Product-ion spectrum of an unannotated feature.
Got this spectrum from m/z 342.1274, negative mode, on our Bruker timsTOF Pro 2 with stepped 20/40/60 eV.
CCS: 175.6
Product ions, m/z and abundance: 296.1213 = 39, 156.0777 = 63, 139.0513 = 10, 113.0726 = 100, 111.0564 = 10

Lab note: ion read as [M+HCOO]-, so M = 342.1274 - 44.9982 = 297.1292 Da.
Q: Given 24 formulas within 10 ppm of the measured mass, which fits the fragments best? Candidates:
C14H17F2N3O2 +1.1 ppm, 100%
C9H15N9O3 -2.0 ppm, 100%
C20H15N3 +8.7 ppm, 100%
The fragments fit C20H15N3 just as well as C14H17F2N3O2, but the true formula is C14H17F2N3O2 (+1.1 ppm, RDBE 7).
Key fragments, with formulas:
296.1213 C14H16F2N3O2-, loss of formic acid from the adduct (CH2O2)
156.0777 C6H10N3O2-, loss of C9H8F2O2
139.0513 C6H7N2O2-, loss of C9H11F2NO2
113.0726 C5H9N2O-, loss of C10H9F2NO3
111.0564 C5H7N2O-, loss of C10H11F2NO3
These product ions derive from O=C(CNC(=O)NCCc1cccc(F)c1F)NC1CC1, molecular formula C14H17F2N3O2.
